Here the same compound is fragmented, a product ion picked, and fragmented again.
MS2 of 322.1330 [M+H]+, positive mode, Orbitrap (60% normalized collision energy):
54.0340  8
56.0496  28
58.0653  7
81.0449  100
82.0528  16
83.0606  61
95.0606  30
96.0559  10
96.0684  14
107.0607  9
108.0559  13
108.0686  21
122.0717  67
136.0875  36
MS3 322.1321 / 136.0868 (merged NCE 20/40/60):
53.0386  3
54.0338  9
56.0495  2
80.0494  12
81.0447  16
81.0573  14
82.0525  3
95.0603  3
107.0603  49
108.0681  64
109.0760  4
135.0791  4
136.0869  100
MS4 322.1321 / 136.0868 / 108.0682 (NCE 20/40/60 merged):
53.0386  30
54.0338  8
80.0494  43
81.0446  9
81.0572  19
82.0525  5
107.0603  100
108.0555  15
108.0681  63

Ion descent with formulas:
C16H21ClN3O2+, minus C9H11ClO2 gives C7H10N3+, minus CH2N gives C6H8N2+
formula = C16H20ClN3O2
smiles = Cc1ccc(Cl)c(OCC(O)CN2CCn3cncc3C2)c1
